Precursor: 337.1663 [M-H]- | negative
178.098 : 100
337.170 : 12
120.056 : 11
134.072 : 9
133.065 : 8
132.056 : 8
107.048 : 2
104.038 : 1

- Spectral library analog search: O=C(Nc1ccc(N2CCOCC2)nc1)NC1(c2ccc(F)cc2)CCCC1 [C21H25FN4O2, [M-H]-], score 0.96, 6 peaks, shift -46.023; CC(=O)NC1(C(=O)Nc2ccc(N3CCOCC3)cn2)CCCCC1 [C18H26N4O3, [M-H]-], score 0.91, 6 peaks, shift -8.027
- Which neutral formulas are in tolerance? C15H27FO7 (-1.5 ppm), C19H22N4O2 (-2.1 ppm), C10H24FN8O2P (-2.4 ppm), C14H22N6O4 (+9.8 ppm); 37 CHNOPSFCl formulas within 10 ppm
- Neutral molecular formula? C19H22N4O2
- Product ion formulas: 178.098 C9H12N3O-; 134.072 C7H8N3-; 132.056 C7H6N3-; 120.056 C6H6N3-
- What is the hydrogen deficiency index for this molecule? 11
- Structural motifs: urea, benzene ring, pyridine, morpholine
- Tentative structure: c1cccc2c1C(NC(=O)Nc1ccc(N3CCOCC3)nc1)CC2
- Molecule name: 3-(2,3-dihydro-1H-inden-1-yl)-1-[6-(morpholin-4-yl)pyridin-3-yl]urea
- Which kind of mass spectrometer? Bruker timsTOF Pro 2
- Energy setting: stepped 20/40/60 eV
- Collision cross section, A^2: 195.7
